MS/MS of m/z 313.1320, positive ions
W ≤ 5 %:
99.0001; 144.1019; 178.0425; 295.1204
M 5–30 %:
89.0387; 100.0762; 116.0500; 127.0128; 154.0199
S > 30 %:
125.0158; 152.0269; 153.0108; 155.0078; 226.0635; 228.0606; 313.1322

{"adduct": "[M+H]+", "neutral_mass": "312.1241", "formula": "C15H21ClN2O3", "groups": "amide, alcohol, tertiary amine, benzene ring, morpholine, aryl chloride", "smiles": "Cc1ccc(C(=O)NC(CO)CN2CCOCC2)c(Cl)c1", "instrument": "Bruker timsTOF Pro 2", "collision_energy": "stepped 20/40/60 eV", "ccs": "171.8"}
